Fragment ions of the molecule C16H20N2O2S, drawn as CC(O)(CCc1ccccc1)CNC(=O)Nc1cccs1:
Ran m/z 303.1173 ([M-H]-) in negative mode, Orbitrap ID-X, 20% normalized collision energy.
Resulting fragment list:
204.1018 | 100%
41.9980 | 58%
98.0063 | 14%
303.1157 | 3%
